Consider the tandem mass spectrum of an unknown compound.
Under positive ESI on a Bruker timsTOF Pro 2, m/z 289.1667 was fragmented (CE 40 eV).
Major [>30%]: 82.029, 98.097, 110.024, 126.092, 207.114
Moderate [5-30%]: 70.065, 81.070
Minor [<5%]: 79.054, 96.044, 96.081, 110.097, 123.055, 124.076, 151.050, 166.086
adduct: [M+H]+
formula: C15H20N4O2
smiles: n1oc(C(=O)N2CCCCC2Cn2cc(C)cn2)cc1C
